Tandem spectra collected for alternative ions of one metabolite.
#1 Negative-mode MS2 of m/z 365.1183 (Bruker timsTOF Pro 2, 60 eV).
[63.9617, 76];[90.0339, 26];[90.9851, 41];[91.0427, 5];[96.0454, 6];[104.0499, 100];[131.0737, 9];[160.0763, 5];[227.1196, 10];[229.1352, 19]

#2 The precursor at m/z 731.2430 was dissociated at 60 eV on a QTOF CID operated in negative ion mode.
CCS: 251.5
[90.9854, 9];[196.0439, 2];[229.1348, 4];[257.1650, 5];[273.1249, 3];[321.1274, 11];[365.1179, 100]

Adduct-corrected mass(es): 366.1256 from 365.1183 as [M-H]-, 366.1251 from 731.2430 as [2M-H]-.
{"formula": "C17H22N2O5S", "fragments": "from the [M-H]- precursor, 229.1352 C14H17N2O-; 104.0499 C7H6N-; 90.9851 C2H3O2S-; 90.0339 C6H4N-; 63.9617 O2S-", "name": "1-[3-(1,1-dioxo-1lambda6,2-thiazolidin-2-yl)benzamido]cyclohexane-1-carboxylic acid", "smiles": "O=C(NC1(C(=O)O)CCCCC1)c1cccc(N2CCCS2(=O)=O)c1"}
